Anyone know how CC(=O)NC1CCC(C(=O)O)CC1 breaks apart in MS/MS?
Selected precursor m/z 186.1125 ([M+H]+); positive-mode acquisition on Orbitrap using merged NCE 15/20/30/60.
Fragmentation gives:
43.0177,15 55.0540,8 60.0441,39 79.0539,22 81.0696,58 126.0911,100 140.1068,18 186.1125,41
